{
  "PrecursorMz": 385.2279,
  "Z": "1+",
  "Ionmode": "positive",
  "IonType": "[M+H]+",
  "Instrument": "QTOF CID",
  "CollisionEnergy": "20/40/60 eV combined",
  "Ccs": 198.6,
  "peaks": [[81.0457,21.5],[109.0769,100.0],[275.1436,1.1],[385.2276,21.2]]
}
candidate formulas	C17H37ClN2O3S (-1.9 ppm), C18H32N4O3S (+2.9 ppm), C21H28F4N2 (+4.6 ppm); 53 CHNOPSFCl formulas within 10 ppm
formula	C18H32N4O3S
groups	tertiary amine, sulfonamide, pyrazole
smiles	c1nn(CC)cc1CN1CCCN(S(=O)(=O)CCC2CCOCC2)CC1
name	1-[(1-ethyl-1H-pyrazol-4-yl)methyl]-4-[2-(oxan-4-yl)ethanesulfonyl]-1,4-diazepane
